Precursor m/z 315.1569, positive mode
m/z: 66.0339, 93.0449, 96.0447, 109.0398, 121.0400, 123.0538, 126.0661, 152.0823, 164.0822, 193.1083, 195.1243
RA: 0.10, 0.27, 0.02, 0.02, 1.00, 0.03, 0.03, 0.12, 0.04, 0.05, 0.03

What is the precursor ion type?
[M+H]+
Calc. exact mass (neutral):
314.1491
Which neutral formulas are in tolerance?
C15H18N6O2 (+1.6 ppm), C20H23FS (-2.6 ppm), C14H28ClFO2S (+4.3 ppm), C20H20F2O (+4.5 ppm); 39 CHNOPSFCl formulas within 10 ppm
So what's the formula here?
C15H18N6O2
From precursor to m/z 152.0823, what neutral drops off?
C8H9N3O
Output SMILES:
COc1ccnc(N2CCN(C(=O)c3cncnc3C)CC2)n1
So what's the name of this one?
4-methoxy-2-[4-(4-methylpyrimidine-5-carbonyl)piperazin-1-yl]pyrimidine
Instrument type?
Bruker timsTOF Pro 2
CE:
40 eV
Collision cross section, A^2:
175.6
